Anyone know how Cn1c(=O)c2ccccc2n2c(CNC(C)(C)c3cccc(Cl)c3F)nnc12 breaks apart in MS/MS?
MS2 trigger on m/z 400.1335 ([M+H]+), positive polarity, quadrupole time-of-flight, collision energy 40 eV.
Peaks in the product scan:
strong [above 30% of base peak]:
213.0775 [C11H9N4O+] 201.0776 [C10H9N4O+] 143.0064
medium [5-30%]:
171.0377 [C9H9ClF+] 230.1042 [C11H12N5O+] 144.0455
weak [below 5%]:
185.0716 145.0419
CCS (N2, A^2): 188.3
